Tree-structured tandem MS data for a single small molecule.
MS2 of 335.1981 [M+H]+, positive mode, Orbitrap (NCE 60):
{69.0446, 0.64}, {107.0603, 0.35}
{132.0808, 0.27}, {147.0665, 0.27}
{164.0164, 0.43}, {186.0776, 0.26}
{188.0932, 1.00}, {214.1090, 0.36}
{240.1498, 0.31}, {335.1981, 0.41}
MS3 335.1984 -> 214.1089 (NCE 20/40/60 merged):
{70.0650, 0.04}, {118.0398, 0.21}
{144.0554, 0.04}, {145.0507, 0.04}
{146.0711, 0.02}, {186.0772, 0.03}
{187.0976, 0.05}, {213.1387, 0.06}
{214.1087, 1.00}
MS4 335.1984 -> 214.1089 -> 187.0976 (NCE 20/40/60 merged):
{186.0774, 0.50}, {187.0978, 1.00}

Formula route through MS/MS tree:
C19H23N6+ -(C8H11N)-> C11H12N5+ -(CHN)-> C10H11N4+
FORMULA: C19H22N6
SMILES: Cc1ccc(C)c(N2CCN(c3cc(-n4ccnc4)ncn3)CC2)c1
